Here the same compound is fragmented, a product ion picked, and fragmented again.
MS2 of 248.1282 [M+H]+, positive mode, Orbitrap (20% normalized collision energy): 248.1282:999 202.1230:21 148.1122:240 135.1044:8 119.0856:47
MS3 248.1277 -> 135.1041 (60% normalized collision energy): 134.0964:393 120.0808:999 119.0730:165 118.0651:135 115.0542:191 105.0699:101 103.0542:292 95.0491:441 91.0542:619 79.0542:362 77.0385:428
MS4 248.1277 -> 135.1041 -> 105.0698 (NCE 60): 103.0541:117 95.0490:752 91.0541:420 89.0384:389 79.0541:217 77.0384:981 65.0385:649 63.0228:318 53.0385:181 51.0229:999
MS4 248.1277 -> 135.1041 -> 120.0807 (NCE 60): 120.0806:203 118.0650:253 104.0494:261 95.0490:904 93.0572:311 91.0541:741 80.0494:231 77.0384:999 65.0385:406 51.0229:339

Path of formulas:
C14H18NO3+ -(C5H5O3)-> C9H13N+ -(CH4N)-> C8H9+
C14H18NO3+ -(C5H5O3)-> C9H13N+ -(CH3)-> C8H10N+
Q: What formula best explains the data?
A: C14H17NO3
Q: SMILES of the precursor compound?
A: Cc1cc(C)c(N2CC(C(=O)O)CC2=O)c(C)c1
